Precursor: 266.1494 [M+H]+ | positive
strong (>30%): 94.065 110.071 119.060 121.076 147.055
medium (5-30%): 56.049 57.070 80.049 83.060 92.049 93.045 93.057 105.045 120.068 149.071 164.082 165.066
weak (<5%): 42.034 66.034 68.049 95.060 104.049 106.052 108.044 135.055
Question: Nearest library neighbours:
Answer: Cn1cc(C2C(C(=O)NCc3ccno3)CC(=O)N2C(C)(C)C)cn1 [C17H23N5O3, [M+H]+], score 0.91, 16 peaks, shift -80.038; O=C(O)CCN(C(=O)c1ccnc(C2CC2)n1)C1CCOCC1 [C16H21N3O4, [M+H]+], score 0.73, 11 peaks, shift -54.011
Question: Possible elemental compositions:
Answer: C11H21F2N3S (-1.1 ppm), C8H20ClN7O (+1.3 ppm), C7H20N7O2P (+1.9 ppm), C13H19N3O3 (-2.0 ppm), C13H22ClF2N (+4.7 ppm)
Question: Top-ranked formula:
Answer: C13H19N3O3
Question: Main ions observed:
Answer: 147.055 C8H7N2O+; 121.076 C7H9N2+; 119.060 C7H7N2+; 110.071 C5H8N3+; 94.065 C6H8N+
Question: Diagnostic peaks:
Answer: 57.070 = butyl cation
Question: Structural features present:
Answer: carboxylic acid; lactam; pyrazole
Question: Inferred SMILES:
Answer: C1C(=O)N(C(C)(C)C)C(c2cnn(C)c2)C1C(=O)O
Question: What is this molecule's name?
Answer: 1-tert-butyl-2-(1-methyl-1H-pyrazol-4-yl)-5-oxopyrrolidine-3-carboxylic acid
Question: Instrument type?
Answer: Orbitrap ID-X
Question: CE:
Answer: 60% (normalized)
